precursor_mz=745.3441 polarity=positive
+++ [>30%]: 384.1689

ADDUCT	[2M+Na]+
FORMULA	C22H23N3O2
PRECURSOR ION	C44H46N6NaO4+
INSTRUMENT	Bruker timsTOF Pro 2
COLLISION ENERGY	20 eV
CCS	280.0
